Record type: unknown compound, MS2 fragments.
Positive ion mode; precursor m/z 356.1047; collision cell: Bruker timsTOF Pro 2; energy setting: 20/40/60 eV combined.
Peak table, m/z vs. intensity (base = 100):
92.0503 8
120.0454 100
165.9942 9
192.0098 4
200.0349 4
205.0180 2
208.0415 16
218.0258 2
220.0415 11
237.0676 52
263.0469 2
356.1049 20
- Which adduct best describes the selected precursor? [M+H]+
- Which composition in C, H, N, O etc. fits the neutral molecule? C16H16F3N3OS
- Structure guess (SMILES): O=C(Cc1ccncc1)N1CCCC(c2nc(C(F)(F)F)cs2)C1
- Name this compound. 2-(pyridin-4-yl)-1-{3-[4-(trifluoromethyl)-1,3-thiazol-2-yl]piperidin-1-yl}ethan-1-one
